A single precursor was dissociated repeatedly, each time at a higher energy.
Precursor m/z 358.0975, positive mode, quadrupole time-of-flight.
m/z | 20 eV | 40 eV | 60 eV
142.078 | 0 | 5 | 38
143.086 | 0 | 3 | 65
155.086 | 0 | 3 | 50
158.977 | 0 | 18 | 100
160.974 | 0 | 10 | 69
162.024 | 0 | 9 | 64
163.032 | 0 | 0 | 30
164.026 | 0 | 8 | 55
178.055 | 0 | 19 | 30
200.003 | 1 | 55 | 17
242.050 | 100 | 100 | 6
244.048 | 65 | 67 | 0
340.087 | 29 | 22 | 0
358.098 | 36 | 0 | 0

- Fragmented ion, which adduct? [M+H]+
- Which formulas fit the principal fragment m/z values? 340.087 C17H20Cl2NO2+, 242.050 C12H14Cl2N+, 178.055 C11H11Cl+, 163.032 C10H8Cl+, 162.024 C10H7Cl+, 155.086 C12H11+, 143.086 C11H11+, 142.078 C11H10+
- Top-ranked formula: C17H21Cl2NO3
- SMILES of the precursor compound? CC(CO)(CO)C(=O)N1CCC(=Cc2cc(Cl)ccc2Cl)CC1
